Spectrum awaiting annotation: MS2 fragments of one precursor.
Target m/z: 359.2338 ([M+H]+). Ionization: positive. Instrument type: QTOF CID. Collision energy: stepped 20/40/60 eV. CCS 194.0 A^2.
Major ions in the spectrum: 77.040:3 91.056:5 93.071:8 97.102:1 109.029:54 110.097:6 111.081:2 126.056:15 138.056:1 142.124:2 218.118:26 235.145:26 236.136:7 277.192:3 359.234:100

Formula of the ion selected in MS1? C21H31N2O3+. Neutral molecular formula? C21H30N2O3. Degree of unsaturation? 8. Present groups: amide; pyrrolidine; furan. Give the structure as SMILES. CCC1(C)CC(C(=O)NC23CCCC2N(C(=O)c2cc(C)co2)CC3)C1.
